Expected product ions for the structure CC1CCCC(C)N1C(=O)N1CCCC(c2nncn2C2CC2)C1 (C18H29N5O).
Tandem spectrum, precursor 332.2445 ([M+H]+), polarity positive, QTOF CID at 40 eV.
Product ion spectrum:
69.0702 7
84.0811 2
97.1017 66
112.1129 15
136.0868 3
140.1079 100
164.1190 7
176.1188 7
193.1451 12
219.1244 85
CCS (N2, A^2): 182.3
